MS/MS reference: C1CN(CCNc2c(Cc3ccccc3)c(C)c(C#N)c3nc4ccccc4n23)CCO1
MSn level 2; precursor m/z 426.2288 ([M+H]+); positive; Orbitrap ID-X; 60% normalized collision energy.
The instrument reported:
dominant (30-100%) | 114.0909 [C6H12NO+]
intermediate (5-30%) | 70.0648 [C4H8N+] 84.0804 [C5H10N+] 91.0538 [C7H7+] 100.0753 [C5H10NO+]
minor (0-5%) | 42.0337 [C2H4N+] 86.0960 [C5H12N+]
